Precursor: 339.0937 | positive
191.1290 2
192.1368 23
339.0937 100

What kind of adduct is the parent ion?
[M+H]+
What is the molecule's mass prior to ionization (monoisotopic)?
338.0871
Candidate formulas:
C9H19FO12 (+1.1 ppm), C14H18N4O2S2 (-2.1 ppm), C15H19N2O3PS (+3.0 ppm), C11H19N2O8P (-4.4 ppm), C12H18O11 (+4.5 ppm); 53 CHNOPSFCl formulas within 5 ppm
What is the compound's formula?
C14H18N4O2S2
Formula, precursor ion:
C14H19N4O2S2+
Q: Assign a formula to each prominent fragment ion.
192.1368 C10H16N4+
Substructures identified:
sulfonamide; pyrrolidine; thiophene; pyrimidine
Structure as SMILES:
Cc1nc(N2CCCC2)nc(C)c1NS(=O)(=O)c1cccs1
Which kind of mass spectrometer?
Orbitrap ID-X
Which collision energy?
NCE 20
